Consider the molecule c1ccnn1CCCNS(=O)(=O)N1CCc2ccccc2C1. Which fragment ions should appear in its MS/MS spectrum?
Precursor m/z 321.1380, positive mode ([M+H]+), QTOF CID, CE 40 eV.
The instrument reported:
mz 81.0456; h 16.5 / mz 95.0611; h 14.1 / mz 96.0563; h 18.2 / mz 109.0765; h 100.0 / mz 124.0878; h 8.5 / mz 132.0815; h 9.5 / mz 134.0970; h 76.3 / mz 188.0494; h 58.6
